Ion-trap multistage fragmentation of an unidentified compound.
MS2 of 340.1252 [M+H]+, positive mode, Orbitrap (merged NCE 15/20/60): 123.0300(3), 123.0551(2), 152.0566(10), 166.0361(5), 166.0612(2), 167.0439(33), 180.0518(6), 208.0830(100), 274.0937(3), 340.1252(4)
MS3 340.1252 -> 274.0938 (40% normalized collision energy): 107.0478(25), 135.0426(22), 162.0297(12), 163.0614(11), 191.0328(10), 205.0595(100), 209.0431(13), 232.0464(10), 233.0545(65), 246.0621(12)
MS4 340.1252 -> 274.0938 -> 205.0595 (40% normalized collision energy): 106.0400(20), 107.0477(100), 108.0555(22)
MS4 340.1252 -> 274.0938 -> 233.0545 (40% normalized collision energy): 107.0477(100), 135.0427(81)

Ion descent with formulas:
C13H18N5O6+ -(CH6O3)-> C12H12N5O3+ -(C4H5O)-> C8H7N5O2+
C13H18N5O6+ -(CH6O3)-> C12H12N5O3+ -(C3H5)-> C9H7N5O3+
FORMULA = C13H17N5O6
NAME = 2-amino-9-[(2R,3R,4S,5R)-3,4-dihydroxy-5-(hydroxymethyl)oxolan-2-yl]-6-hydroxy-7-prop-2-enylpurin-8-one
SMILES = C=CCn1c(=O)n(C2OC(CO)C(O)C2O)c2[nH]c(N)nc(=O)c21
